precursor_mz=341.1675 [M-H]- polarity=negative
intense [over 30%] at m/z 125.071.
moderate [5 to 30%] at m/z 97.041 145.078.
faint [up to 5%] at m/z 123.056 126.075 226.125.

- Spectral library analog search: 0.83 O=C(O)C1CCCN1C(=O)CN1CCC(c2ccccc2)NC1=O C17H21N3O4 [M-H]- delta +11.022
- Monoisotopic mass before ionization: 342.1744
- From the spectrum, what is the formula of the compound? C20H23FN2O2
- What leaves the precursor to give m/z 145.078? C14H12O
- Anyone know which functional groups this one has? amide, secondary amine, benzene ring, pyrrolidine
- Name: (2R,4S)-N-{[2-(benzyloxy)phenyl]methyl}-4-fluoro-N-methylpyrrolidine-2-carboxamide
- Propose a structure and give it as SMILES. CN(Cc1ccccc1OCc1ccccc1)C(=O)C1CC(F)CN1
- Which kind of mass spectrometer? Bruker timsTOF Pro 2
- Energy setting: 40 eV
- Collision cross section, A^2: 182.5
